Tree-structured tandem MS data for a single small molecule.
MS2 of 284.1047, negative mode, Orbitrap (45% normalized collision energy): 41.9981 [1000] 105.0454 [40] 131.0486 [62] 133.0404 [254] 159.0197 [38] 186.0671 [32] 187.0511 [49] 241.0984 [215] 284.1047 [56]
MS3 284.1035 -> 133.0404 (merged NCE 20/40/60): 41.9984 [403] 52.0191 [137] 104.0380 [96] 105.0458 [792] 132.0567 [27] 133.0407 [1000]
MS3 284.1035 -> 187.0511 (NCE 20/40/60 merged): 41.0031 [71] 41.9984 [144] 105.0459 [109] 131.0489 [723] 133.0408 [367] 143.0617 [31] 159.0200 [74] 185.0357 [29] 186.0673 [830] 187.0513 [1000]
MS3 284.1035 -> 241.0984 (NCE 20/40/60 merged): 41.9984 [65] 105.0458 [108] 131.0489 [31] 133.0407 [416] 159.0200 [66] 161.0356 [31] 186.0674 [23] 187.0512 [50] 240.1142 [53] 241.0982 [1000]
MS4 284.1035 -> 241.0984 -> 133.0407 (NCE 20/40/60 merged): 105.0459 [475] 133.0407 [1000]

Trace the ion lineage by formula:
C15H14N3O3- -(C8H9NO2)-> C7H5N2O-
C15H14N3O3- -(CHNO)-> C14H13N2O2- -(C7H8O)-> C7H5N2O-
Q: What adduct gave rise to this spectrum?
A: [M-H]-
Q: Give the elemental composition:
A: C15H15N3O3
Q: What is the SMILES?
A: O=C(Nc1ccc(-c2noc(=O)[nH]2)cc1)C1CC=CCC1
